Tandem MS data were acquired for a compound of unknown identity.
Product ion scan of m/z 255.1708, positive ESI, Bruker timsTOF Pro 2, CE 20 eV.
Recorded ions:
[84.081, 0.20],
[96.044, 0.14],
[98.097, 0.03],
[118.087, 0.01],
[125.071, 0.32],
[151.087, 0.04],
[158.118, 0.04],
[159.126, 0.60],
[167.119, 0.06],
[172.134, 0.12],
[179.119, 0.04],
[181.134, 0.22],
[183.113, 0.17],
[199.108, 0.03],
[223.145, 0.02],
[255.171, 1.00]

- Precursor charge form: [M+H]+
- What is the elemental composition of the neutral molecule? C13H22N2O3
- Structure, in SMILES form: COCC1CN(Cc2cc(C)no2)CC(C)(C)O1
